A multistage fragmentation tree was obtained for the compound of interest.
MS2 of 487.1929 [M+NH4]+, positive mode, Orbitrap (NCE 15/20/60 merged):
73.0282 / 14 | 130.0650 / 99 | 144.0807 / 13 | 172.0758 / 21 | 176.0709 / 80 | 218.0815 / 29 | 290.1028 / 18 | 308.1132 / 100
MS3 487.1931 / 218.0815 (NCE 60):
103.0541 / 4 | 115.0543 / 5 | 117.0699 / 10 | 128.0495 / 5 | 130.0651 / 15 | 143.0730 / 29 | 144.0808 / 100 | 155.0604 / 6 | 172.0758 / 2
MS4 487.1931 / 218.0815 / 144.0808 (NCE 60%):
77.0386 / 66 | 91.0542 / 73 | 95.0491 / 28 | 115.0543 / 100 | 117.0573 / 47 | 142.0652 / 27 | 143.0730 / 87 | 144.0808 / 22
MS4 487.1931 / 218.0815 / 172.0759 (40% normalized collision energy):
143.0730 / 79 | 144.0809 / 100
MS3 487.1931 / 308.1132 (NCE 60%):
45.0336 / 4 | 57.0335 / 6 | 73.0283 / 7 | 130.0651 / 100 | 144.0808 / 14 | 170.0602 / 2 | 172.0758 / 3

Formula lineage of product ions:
C21H31N2O11+, minus C9H19NO8 gives C12H12NO3+, minus C2H2O3 gives C10H10N+
C21H31N2O11+, minus C9H19NO8 gives C12H12NO3+, minus CH2O2 gives C11H10NO+
C21H31N2O11+, minus C6H13NO5 gives C15H18NO6+
Q: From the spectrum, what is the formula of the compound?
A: C21H27NO11
Q: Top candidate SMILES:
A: OC1C(OC2C(O)C(O)COC2n2cc(CC(=O)O)c3ccccc32)OC(CO)C(O)C1O
